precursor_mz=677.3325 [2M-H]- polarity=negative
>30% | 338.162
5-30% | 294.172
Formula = C18H21N5O2
Smiles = CCCn1nccc1C=Cc1cc(C(=O)O)c2cnn(C(C)C)c2n1
Instrument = Bruker timsTOF Pro 2
Collision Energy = 20 eV
Ccs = 267.4
